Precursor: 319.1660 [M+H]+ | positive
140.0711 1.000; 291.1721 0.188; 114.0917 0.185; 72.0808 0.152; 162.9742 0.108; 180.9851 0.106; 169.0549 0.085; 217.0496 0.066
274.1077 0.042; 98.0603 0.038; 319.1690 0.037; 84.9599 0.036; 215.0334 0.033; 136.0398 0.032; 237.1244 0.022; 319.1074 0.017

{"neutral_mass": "318.1580", "candidate_formulas": "C10H22N8O2S (+0.3 ppm), C12H25F3N2O2S (-0.5 ppm), C17H22N2O4 (+2.4 ppm); 17 CHNOPSFCl formulas within 5 ppm", "formula": "C17H22N2O4", "rdbe": "8", "smiles": "CCCOc1ccccc1N1C(=O)CC(N2CCOCC2)C1=O", "instrument": "Orbitrap ID-X", "collision_energy": "NCE 30%"}
